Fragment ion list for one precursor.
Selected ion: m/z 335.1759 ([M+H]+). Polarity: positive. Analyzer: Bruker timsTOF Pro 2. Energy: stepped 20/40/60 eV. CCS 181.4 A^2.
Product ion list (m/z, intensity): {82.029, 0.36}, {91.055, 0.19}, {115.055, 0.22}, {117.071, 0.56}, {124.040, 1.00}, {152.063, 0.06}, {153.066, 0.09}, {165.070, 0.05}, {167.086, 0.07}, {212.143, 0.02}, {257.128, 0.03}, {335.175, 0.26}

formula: C21H22N2O2
groups: amide; benzene ring
smiles: n1oc(C)c(C(=O)NCCC(c2ccccc2)c2ccccc2)c1C
